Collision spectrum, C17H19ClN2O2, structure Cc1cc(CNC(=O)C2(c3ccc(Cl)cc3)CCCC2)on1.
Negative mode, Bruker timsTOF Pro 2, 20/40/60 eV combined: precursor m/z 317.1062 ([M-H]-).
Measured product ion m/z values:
317.107: 29
179.063: 100
143.087: 12
97.018: 16
96.009: 2
